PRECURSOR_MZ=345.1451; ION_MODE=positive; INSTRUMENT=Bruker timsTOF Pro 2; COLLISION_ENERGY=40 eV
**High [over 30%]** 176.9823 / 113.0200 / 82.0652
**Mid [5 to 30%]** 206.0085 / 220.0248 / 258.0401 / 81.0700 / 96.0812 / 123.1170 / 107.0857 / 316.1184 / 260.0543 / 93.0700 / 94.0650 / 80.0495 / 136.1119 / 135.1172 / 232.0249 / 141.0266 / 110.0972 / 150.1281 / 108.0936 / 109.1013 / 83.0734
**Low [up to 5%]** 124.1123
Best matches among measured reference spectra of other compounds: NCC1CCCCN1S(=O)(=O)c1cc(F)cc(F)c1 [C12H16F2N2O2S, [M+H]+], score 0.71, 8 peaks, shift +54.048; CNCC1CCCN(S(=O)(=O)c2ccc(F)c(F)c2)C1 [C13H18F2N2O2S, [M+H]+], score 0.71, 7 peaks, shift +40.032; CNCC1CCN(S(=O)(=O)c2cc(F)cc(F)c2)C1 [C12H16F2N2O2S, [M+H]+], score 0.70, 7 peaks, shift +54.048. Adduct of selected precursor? [M+H]+. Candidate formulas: C16H22F2N2O2S (+2.4 ppm), C15H27ClF2O2S (-2.9 ppm), C13H21ClF4N4 (-3.7 ppm), C8H22Cl2N10O (+6.7 ppm), C11H20F4N6S (-8.2 ppm); 70 CHNOPSFCl formulas within 10 ppm. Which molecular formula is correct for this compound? C16H22F2N2O2S. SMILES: CC1(C)CNC1C1CCN(S(=O)(=O)c2cc(F)cc(F)c2)CC1.
